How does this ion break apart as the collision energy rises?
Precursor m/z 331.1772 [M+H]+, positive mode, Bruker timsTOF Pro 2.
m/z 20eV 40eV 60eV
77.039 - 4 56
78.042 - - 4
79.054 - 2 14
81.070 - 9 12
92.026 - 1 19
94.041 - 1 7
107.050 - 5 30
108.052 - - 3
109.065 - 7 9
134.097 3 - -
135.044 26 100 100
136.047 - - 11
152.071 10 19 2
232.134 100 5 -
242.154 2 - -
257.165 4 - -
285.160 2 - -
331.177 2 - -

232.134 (C14H18NO2+) rules the low-energy spectrum, and 135.044 (C8H7O2+) rules the high-energy one.
FORMULA: C17H22N4O3
NAME: N-[(1S,2R)-2-[4-(hydroxymethyl)-1H-1,2,3-triazol-1-yl]cyclohexyl]-4-methoxybenzamide
SMILES: COc1ccc(C(=O)NC2CCCCC2n2cc(CO)nn2)cc1
